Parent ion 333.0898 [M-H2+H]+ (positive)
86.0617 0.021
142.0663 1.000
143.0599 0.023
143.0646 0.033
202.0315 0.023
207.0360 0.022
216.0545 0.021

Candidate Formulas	C11H19ClN6O2S (+0.9 ppm), C16H18N2O4S (-1.7 ppm), C15H16FN4O2P (-3.9 ppm), C16H16ClFN4O (-4.5 ppm), C17H14N6S (-5.7 ppm); 87 CHNOPSFCl formulas within 10 ppm
Formula	C16H18N2O4S
Fragments	142.0663 C10H8N+
Name	2-methyl-1-[(quinolin-8-yl)methanesulfonyl]pyrrolidine-2-carboxylic acid
Smiles	CC1(C(=O)O)CCCN1S(=O)(=O)Cc1cccc2cccnc12
Instrument	Bruker timsTOF Pro 2
Collision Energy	40 eV
Ccs	170.8
